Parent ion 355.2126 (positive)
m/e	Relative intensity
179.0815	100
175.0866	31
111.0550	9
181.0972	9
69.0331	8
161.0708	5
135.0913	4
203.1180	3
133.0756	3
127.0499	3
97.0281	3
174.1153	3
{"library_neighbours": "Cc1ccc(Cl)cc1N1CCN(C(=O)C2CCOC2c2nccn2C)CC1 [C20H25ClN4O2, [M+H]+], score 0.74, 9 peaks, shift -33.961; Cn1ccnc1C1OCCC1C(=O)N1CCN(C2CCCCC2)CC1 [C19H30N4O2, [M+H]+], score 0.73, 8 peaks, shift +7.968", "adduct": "[M+H]+", "formula": "C20H26N4O2", "fragments": "203.1180 C12H15N2O+; 181.0972 C9H13N2O2+; 179.0815 C9H11N2O2+; 175.0866 C10H11N2O+; 161.0708 C9H9N2O+; 135.0913 C8H11N2+; 111.0550 C5H7N2O+; 69.0331 C4H5O+", "smiles": "Cn1ccnc1C1OCCC1C(=O)N1CCCN(c2ccccc2)CC1", "instrument": "Orbitrap ID-X", "collision_energy": "NCE 45"}
